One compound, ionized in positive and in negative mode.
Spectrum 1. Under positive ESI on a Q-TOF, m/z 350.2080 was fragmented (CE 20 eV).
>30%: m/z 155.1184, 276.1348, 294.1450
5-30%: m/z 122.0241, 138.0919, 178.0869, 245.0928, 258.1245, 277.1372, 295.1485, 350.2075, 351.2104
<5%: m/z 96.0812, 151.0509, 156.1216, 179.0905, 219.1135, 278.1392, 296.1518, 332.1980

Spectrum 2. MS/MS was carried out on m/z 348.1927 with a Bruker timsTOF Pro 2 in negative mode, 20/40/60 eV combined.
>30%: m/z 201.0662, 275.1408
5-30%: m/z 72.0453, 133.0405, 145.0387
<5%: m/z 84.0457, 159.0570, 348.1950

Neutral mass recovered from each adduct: 349.2007 from 350.2080 as [M+H]+, 349.2000 from 348.1927 as [M-H]-.
formula: C18H27N3O4
fragments: from the [M-H]- precursor, 275.1408 C15H19N2O3-, 201.0662 C11H9N2O2-, 133.0405 C7H5N2O-, 72.0453 C3H6NO-
smiles: CNC(=O)CC1(O)CCCN(C(=O)c2cccnc2OCC(C)C)C1
name: 2-{3-hydroxy-1-[2-(2-methylpropoxy)pyridine-3-carbonyl]piperidin-3-yl}-N-methylacetamide
